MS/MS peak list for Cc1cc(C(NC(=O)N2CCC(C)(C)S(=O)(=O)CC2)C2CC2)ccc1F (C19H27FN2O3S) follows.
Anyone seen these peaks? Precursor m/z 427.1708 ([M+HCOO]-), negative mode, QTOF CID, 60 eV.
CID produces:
dominant [30-100%] | 90.9849 [C2H3O2S-]; 63.9621 [O2S-]
intermediate [5-30%] | 176.0759 [C7H14NO2S-]; 166.0669 [C9H9FNO-]
minor [0-5%] | 202.0690
CCS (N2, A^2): 209.7
